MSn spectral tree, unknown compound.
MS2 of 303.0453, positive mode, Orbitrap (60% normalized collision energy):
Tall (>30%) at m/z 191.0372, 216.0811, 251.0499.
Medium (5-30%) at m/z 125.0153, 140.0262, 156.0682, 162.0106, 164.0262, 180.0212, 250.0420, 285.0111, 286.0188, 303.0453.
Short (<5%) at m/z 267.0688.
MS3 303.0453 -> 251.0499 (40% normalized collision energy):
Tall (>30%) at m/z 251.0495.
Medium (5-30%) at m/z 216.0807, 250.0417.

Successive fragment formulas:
C16H13Cl2N2+ -(ClH3N)-> C16H10ClN+
{"adduct": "[M+H]+", "formula": "C16H12Cl2N2", "smiles": "C(c1ccc(Cl)cc1)c1cc2ccc(Cl)cc2nc1N"}
